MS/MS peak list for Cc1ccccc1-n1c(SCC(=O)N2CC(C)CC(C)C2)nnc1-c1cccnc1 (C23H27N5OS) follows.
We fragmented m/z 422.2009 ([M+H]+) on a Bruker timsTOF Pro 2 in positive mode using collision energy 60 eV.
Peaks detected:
70.065|2.0, 77.038|4.6, 78.034|23.9, 91.054|2.4, 104.050|21.6, 105.045|100.0, 106.029|41.3, 112.112|10.4, 114.128|3.4, 126.129|4.5, 131.060|2.7, 132.056|31.3, 136.022|3.5, 158.100|9.3, 160.051|3.1, 163.033|5.5, 195.092|3.4, 237.114|8.2, 267.069|3.2, 309.080|3.1.
